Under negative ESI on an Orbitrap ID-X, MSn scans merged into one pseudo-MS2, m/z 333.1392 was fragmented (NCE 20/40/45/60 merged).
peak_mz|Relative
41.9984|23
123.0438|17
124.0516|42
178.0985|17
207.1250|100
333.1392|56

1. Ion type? [M-H]-
2. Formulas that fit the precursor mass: C16H22N4O2S (+0.4 ppm), C16H19F5N2 (-1.1 ppm), C9H22N10S2 (-1.7 ppm), C11H17F3N8O (-3.8 ppm), C15H26O6S (+4.4 ppm); 26 CHNOPSFCl formulas within 5 ppm
3. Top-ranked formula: C16H22N4O2S
4. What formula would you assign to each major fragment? 207.1250 C10H15N4O-; 124.0516 C5H6N3O-; 41.9984 CNO-
5. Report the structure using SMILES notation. O=C(N1CCC(n2nc(C3CC3)[nH]c2=O)CC1)C12CSC(C1)C2
